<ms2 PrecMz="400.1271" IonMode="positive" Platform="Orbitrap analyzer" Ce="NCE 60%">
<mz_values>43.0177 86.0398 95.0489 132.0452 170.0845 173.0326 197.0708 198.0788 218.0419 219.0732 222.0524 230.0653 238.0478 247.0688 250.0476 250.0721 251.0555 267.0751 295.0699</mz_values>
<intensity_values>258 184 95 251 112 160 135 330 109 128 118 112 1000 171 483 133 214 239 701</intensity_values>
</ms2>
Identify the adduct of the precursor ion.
[M+H]+
Which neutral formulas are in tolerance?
C14H25NO10S (-0.2 ppm), C12H19F2N5O8 (-0.9 ppm), C18H17F4N3O3 (-2.0 ppm); 77 CHNOPSFCl formulas within 5 ppm
Formula:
C18H17F4N3O3
Product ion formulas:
250.0476 C13H7F3NO+, 238.0478 C12H7F3NO+, 198.0788 C12H10N2O+
How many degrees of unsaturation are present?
10
Annotation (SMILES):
NCc1cc(Oc2cccc(C(=O)N3CC(O)C(F)C3)c2)nc(C(F)(F)F)c1
